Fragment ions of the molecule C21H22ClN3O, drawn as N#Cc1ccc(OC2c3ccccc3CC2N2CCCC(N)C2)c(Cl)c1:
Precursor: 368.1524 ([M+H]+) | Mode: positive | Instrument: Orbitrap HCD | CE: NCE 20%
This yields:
strong (>30%): 57.0574 84.0808 100.0995 198.1280 199.1358 215.1547 351.1259 368.1526
medium (5-30%): 99.0917 216.1625
weak (<5%): 83.0730 116.0624
